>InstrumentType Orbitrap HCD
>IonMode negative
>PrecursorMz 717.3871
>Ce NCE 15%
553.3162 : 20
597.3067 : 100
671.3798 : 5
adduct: [M+HCOO]-
formula: C39H52N4O6
neutral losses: CH2O2 (formic acid from the adduct) to 671.3798
smiles: CC(C)CC(NC(=O)C(Cc1ccccc1)CC(O)C(Cc1ccccc1)NC(=O)OC(C)(C)C)C(=O)NC(Cc1ccccc1)C(N)=O
